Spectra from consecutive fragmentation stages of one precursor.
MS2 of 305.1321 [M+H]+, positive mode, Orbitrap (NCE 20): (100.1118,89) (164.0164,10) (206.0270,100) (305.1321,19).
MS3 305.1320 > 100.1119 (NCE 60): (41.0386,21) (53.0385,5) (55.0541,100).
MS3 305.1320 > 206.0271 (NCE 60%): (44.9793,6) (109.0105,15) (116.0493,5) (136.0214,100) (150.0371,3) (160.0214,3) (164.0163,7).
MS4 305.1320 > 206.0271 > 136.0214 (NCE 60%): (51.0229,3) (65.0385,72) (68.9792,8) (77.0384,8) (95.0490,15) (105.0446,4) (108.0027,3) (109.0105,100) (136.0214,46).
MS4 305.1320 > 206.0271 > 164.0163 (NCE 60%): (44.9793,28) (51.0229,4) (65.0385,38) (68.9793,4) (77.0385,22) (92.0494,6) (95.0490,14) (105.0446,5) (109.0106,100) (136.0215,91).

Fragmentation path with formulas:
C16H21N2O2S+ -(C10H7NO2S)-> C6H14N+
C16H21N2O2S+ -(C6H13N)-> C10H8NO2S+ -(C3H2O2)-> C7H6NS+
C16H21N2O2S+ -(C6H13N)-> C10H8NO2S+ -(C2H2O)-> C8H6NOS+
Assigned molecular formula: C16H20N2O2S. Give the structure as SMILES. C(=O)(CC1Sc2ccccc2NC1=O)NC1CCCCC1.
